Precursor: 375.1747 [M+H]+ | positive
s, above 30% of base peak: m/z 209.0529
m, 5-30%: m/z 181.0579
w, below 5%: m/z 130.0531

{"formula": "C18H20F2N6O", "groups": "amide; benzene ring; piperidine; imidazole", "smiles": "Cn1cnnc1C1CCCN(C(=O)c2ccc3c(c2)nc(C(F)F)n3C)C1", "instrument": "Bruker timsTOF Pro 2", "collision_energy": "40 eV", "ccs": "190.9"}
